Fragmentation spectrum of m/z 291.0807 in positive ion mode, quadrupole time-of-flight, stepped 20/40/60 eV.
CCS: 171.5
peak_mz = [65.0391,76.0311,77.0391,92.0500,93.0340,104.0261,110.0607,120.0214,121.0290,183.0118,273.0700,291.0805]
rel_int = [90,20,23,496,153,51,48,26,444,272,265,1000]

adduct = [M+H]+
neutral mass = 290.0725
fragments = 273.0700 C14H13N2O2S+; 183.0118 C8H7O3S+; 104.0261 C7H4O+; 92.0500 C6H6N+
neutral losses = H2O (water) to 273.0700
diagnostic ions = 77.0391 = phenyl
formula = C14H14N2O3S
groups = amide; benzene ring; pyridine
name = 4-methanesulfonyl-N-(6-methylpyridin-2-yl)benzamide
smiles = Cc1cccc(NC(=O)c2ccc(S(C)(=O)=O)cc2)n1
